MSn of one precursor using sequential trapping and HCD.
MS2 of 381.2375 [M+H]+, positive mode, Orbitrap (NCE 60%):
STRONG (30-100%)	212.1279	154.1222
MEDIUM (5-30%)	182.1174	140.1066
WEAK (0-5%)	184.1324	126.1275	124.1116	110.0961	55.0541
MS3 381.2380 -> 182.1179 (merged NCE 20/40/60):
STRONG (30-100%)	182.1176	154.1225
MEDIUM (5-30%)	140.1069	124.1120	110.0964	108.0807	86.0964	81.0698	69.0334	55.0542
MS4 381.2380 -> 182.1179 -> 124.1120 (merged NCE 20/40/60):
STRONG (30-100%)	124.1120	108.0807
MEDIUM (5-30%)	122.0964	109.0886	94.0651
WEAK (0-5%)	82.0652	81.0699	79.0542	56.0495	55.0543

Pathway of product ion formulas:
C20H33N2O5+ -(C10H17NO3)-> C10H16NO2+ -(C2H2O2)-> C8H14N+
Formula: C20H32N2O5
Smiles: CC1(C)CN(C(=O)COCC(=O)N2CC(C)(C)C3COCC32)C2COCC21
